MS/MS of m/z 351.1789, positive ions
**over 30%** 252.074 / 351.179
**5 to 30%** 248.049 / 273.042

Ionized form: [M+Na]+
Mass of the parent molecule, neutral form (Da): 328.1899
What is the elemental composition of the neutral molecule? C18H24N4O2
RDB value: 9
Compound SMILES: Cc1c(NC(=O)N2CCC(C)CC2)c(=O)n(-c2ccccc2)n1C
MS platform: Orbitrap ID-X
CE: NCE 20
